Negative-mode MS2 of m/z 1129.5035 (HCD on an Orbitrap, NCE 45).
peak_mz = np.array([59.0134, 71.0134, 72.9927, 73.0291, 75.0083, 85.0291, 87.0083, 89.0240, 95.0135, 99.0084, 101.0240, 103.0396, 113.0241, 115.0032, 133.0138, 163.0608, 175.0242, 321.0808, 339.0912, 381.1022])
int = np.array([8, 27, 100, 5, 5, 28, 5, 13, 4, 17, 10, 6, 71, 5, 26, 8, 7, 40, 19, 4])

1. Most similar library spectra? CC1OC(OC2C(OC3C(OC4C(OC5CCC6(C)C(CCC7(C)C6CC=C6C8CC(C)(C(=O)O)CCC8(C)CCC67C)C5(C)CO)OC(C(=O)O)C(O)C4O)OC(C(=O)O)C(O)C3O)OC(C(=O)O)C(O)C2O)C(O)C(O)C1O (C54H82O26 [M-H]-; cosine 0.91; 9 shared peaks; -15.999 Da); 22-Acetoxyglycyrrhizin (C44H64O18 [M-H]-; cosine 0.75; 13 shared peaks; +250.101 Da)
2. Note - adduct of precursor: [M-H]-
3. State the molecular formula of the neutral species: C54H82O25
4. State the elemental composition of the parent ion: C54H81O25-
5. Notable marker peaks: 113.0241 = hexuronic-acid or hexose ring fragment; 59.0134 = acetate or sugar cross-ring ion
6. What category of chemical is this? Lipids and lipid-like molecules > Prenol lipids > Terpene glycosides
7. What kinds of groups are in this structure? carboxylic acid, alcohol, glycoside
8. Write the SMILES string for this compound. CC1OC(OC2C(OC3C(OC4C(OC5CCC6(C)C(CCC7(C)C6CC=C6C8CC(C)(C(=O)O)CCC8(C)CCC67C)C5(C)C)OC(C(=O)O)C(O)C4O)OC(C(=O)O)C(O)C3O)OC(C(=O)O)C(O)C2O)C(O)C(O)C1O
